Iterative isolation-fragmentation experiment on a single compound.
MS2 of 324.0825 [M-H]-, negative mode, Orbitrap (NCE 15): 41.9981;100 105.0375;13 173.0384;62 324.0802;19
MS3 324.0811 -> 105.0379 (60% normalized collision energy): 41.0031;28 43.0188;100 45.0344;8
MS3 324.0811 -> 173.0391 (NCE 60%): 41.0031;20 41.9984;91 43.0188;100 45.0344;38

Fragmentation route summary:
C14H15FN3O3S- -(C10H6FN3O2)-> C4H9OS-
C14H15FN3O3S- -(C8H6FNO)-> C6H9N2O2S-
Formula	C14H16FN3O3S
Smiles	S(CCOCC)c1nnc(CNC(=O)c2ccc(F)cc2)o1
